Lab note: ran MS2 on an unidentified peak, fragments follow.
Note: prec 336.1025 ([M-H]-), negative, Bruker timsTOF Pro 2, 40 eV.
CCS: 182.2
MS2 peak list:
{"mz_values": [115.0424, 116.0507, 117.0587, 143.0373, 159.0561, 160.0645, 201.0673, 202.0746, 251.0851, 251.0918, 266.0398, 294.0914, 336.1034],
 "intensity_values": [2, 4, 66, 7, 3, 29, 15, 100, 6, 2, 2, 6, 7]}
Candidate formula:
C15H19N3O4S
Which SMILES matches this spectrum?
O=C1CC(c2ccc(NS(=O)(=O)N3CCCC3)cc2)CC(=O)N1
